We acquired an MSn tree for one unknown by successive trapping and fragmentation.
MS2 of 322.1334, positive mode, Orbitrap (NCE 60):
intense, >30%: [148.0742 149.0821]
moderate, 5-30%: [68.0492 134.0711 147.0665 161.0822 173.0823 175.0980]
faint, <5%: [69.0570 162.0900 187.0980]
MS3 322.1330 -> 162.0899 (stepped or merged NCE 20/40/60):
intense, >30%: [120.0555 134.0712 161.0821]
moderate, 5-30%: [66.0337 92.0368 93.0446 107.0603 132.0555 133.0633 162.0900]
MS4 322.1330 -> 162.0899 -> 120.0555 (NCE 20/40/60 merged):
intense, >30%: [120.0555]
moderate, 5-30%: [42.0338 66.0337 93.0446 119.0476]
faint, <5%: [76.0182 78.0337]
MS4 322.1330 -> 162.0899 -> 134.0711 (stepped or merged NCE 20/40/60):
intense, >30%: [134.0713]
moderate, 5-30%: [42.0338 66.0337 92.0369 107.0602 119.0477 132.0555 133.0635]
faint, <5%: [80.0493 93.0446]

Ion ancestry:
C14H20N5O2S+ -(C6H10NO2S)-> C8H10N4+ -(C2H4N)-> C6H6N3+
C14H20N5O2S+ -(C6H10NO2S)-> C8H10N4+ -(CH2N)-> C7H8N3+
{"adduct": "[M+H]+", "formula": "C14H19N5O2S", "smiles": "C1CC1S(=O)(=O)N1CCN(c2nccn3nc(C)cc23)CC1", "name": "1-(cyclopropanesulfonyl)-4-{2-methylpyrazolo[1,5-a]pyrazin-4-yl}piperazine"}
